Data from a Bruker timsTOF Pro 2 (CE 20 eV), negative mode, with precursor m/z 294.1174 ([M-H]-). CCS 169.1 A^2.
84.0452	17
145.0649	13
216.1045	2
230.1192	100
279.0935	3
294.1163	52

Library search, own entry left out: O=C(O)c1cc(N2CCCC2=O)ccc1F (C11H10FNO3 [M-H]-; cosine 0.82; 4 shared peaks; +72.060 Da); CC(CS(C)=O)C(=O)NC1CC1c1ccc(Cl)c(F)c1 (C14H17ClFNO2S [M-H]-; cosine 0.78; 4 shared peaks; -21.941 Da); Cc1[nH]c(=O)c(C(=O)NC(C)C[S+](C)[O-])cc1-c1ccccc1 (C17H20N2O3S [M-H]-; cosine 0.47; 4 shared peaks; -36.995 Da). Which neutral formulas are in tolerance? C15H21NO3S (+1.6 ppm), C10H22ClN5OS (+4.5 ppm), C7H17F4N5O3 (-7.0 ppm), C12H23Cl2N3O (+9.7 ppm); 22 CHNOPSFCl formulas within 10 ppm. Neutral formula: C15H21NO3S. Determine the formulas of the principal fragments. 230.1192 C14H16NO2-, 145.0649 C10H9O-, 84.0452 C4H6NO-. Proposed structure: CC(CS(C)=O)C(=O)NC1CCCOc2ccccc21.
